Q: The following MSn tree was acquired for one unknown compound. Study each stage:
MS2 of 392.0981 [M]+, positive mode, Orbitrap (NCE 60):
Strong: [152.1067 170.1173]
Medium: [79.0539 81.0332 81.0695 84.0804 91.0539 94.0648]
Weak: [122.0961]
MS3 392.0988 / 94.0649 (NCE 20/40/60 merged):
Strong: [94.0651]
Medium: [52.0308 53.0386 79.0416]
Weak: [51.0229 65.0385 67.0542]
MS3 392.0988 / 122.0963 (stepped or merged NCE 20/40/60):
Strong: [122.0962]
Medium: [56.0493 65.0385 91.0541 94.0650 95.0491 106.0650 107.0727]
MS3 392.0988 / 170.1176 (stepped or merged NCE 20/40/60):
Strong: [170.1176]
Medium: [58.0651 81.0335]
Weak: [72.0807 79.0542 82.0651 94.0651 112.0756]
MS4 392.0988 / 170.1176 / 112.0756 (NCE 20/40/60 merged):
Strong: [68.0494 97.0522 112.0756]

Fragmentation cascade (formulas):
C19H22NO4S2+, minus C13H14O4S2 gives C6H8N+
C19H22NO4S2+, minus C11H10O4S2 gives C8H12N+
C19H22NO4S2+, minus C10H6O2S2 gives C9H16NO2+, minus C3H6O gives C6H10NO+
1. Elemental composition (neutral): C19H22NO4S2+
2. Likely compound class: Morpholines
3. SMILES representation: C[N+]1(C)C2CC(OC(=O)C(O)(c3cccs3)c3cccs3)CC1C1OC12
4. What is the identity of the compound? Tiotropium
